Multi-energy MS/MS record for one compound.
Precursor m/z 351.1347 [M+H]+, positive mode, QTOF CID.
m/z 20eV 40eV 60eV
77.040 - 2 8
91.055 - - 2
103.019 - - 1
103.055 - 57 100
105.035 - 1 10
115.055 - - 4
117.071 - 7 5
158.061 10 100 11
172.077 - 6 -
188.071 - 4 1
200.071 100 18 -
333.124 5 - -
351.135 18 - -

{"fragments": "200.071 C12H10NO2+; 158.061 C10H8NO+; 105.035 C7H5O+", "formula": "C20H18N2O4", "smiles": "COC(=O)c1ccc(NC(=O)CCc2ncc(-c3ccccc3)o2)cc1"}
